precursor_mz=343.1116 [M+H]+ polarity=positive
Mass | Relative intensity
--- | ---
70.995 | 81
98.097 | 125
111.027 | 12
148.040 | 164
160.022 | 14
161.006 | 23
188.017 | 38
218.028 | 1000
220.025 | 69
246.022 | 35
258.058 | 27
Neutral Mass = 342.1038
Formula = C18H18N2O3S
Rdbe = 11
Smiles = c1sc(-c2ccc3c(c2)OCO3)nc1CC(=O)N(CC=C)CC=C
Instrument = Bruker timsTOF Pro 2
Collision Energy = 40 eV
Ccs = 181.6
